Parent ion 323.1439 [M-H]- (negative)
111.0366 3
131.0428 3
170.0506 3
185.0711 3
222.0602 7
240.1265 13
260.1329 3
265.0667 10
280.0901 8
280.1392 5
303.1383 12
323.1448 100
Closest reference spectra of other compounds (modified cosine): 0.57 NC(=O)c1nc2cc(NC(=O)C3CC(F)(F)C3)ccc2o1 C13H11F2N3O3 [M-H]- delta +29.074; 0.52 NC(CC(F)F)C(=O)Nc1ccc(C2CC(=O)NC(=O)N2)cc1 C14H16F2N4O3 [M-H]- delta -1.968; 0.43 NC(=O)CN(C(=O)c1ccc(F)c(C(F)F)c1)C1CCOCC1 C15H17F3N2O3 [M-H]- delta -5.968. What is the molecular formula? C14H18F2N6O. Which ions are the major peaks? 303.1383 C14H16FN6O-; 280.1392 C13H16F2N5-; 280.0901 C11H10F2N6O-; 265.0667 C10H7F2N6O-; 222.0602 C9H6F2N5-. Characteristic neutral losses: FH (hydrogen fluoride) to 303.1383, CHNO (isocyanic acid) to 280.1392. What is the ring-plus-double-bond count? 8. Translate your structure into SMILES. Cc1cc(C(F)F)n(-c2cc(NC(C(N)=O)C(C)C)ncn2)n1. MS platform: Bruker timsTOF Pro 2. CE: 20/40/60 eV combined. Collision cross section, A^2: 178.8.
